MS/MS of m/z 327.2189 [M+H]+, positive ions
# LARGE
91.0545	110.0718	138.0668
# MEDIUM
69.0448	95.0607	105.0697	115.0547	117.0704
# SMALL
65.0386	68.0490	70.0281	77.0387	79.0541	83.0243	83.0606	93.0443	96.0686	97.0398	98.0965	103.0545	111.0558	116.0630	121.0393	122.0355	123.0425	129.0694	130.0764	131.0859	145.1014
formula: C19H26N4O
smiles: Cc1cc(NC(=O)N2CCC(C)(C)C(c3ccccc3)C2)nn1C
instrument: Bruker timsTOF Pro 2
collision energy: 60 eV
ccs: 184.2
